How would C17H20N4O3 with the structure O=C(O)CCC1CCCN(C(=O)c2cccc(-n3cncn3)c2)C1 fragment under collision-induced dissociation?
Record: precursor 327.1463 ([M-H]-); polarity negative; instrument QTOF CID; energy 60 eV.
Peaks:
>30%:
257.1472 256.1425 226.0996 200.0835 172.0523 144.0570 117.0430 116.0384
Ion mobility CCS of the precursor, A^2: 186.0
